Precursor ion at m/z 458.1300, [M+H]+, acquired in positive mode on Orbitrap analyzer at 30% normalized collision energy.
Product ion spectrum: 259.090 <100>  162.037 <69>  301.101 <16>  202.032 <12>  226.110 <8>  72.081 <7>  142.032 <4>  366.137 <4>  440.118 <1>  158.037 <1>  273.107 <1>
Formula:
C23H24ClN3O3S
Suggested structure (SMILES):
O(C)c1ccc(Cl)cc1NC(=O)CSc1cn(CC(=O)N2CCCC2)c2ccccc12
